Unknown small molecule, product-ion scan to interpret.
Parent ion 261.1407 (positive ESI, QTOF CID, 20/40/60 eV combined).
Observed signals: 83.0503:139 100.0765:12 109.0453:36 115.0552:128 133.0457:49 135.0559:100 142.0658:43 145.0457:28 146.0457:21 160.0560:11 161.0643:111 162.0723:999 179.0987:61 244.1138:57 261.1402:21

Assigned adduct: [M+H]+. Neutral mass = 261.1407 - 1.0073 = 260.1334 Da.
Against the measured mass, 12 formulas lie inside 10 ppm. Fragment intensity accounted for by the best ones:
C7H19ClF2N6 +2.5 ppm, 9%
C15H17FN2O +3.6 ppm, 91%
C15H20N2S -5.0 ppm, 10%
C18H16N2 +8.0 ppm, 13%
C8H14F2N8 +9.5 ppm, 78%
Anyone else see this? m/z 100.0765 fits C5H10NO+ from C15H17FN2O but nothing from C8H14F2N8.
Most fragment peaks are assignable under C15H17FN2O, so it is kept (+3.6 ppm, RDBE 8).
Product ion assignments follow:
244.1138 C15H15FNO+, loss of ammonia (H3N)
179.0987 C10H12FN2+, loss of C5H6O
162.0723 C10H9FN+, loss of C5H9NO
161.0643 C10H8FN+, loss of C5H10NO
133.0457 C9H6F+, loss of C6H12N2O
109.0453 C7H6F+, loss of C8H12N2O; fluorobenzyl
83.0503 C5H7O+, loss of C10H11FN2
Likely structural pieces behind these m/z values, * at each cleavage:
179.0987 *NCCc1c[nH]c2cc(F)ccc12
162.0723 *CCc1c[nH]c2cc(F)ccc12
161.0643 *CCc1c[nH]c2cc(F)ccc12
83.0503 *C(=O)C1CC1C
With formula C15H17FN2O, the structure that explains the spectrum is CC1CC1C(=O)NCCc1c[nH]c2cc(F)ccc12.
